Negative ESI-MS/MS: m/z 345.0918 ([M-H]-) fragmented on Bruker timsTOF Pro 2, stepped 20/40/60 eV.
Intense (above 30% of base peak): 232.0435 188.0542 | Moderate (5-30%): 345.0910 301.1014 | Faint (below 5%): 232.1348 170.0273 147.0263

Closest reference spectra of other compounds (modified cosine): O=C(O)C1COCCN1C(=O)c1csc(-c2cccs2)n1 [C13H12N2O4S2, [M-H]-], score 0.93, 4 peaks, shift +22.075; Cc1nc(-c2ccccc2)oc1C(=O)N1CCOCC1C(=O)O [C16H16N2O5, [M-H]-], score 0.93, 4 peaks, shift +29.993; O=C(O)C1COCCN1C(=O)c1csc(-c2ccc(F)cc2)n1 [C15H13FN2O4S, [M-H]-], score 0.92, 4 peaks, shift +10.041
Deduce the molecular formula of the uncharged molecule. C17H18N2O4S
What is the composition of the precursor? C17H17N2O4S-
Assign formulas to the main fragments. 301.1014 C16H17N2O2S-; 188.0542 C11H10NS-
Predicted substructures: carboxylic acid, amide, benzene ring, morpholine, thiazole
What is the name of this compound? 4-[2-(2-phenylethyl)-1,3-thiazole-4-carbonyl]morpholine-3-carboxylic acid
Please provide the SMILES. O=C(O)C1COCCN1C(=O)c1csc(CCc2ccccc2)n1
